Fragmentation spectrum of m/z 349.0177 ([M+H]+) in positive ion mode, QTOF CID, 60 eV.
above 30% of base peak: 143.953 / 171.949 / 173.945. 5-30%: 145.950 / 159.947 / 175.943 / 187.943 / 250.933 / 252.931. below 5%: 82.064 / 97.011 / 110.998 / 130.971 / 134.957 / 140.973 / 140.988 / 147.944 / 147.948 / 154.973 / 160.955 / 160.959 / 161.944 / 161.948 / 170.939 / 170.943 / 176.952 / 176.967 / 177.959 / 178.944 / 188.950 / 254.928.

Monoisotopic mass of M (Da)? 348.0102. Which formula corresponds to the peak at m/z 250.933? C8H5Cl2O3S+. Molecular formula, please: C13H14Cl2N2O3S. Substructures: amide, secondary amine, benzene ring, piperidine, pyrrolidine, aryl chloride. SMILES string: CS(=O)(=O)c1cc(C(=O)NC2C3CNCC32)c(Cl)cc1Cl.
